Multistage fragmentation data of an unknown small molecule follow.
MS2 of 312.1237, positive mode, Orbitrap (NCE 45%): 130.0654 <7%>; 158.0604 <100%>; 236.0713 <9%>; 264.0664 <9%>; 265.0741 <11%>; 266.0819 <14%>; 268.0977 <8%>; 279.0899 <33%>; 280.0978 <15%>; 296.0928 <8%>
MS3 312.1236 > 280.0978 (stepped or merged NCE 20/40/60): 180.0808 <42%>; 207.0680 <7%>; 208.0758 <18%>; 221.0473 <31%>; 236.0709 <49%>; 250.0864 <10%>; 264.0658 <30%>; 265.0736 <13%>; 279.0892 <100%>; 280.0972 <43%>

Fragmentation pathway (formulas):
C18H18NO4+ -(CH4O)-> C17H14NO3+
1. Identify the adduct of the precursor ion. [M+H]+
2. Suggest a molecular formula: C18H17NO4
3. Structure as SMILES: O(C)c1cc(OC)cc(OC)c1C=C1C(=O)Nc2ccccc21
